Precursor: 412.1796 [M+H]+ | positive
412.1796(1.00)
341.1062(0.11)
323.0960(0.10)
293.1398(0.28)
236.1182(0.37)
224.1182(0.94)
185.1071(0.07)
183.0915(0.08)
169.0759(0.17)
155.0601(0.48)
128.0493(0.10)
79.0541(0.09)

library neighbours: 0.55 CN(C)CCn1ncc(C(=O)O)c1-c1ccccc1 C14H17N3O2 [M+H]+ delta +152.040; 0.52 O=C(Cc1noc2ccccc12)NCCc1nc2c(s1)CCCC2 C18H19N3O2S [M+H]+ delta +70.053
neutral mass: 411.1729
formula: C21H25N5O2S
neutral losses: C4H9N (pyrrolidine) to 341.1062
name: 3-[3,5-DIMETHYL-4-(PYRROLIDINE-1-SULFONYL)-1H-PYRAZOL-1-YL]-6-(4-ETHYLPHENYL)PYRIDAZINE
smiles: CCc1ccc(-c2ccc(-n3nc(C)c(S(=O)(=O)N4CCCC4)c3C)nn2)cc1
instrument: Orbitrap ID-X, MSn scans merged into one pseudo-MS2
collision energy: NCE 20/40/45/60 merged
